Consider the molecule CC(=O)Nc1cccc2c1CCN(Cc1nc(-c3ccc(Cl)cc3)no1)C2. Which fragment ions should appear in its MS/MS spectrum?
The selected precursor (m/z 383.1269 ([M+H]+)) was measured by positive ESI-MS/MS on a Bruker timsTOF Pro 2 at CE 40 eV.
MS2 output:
132.082 | 559 = C9H10N+;
133.066 | 34 = C9H9O+;
144.082 | 37 = C10H10N+;
161.108 | 34 = C10H13N2+;
174.092 | 573 = C11H12NO+;
203.119 | 999
CCS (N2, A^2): 197.9
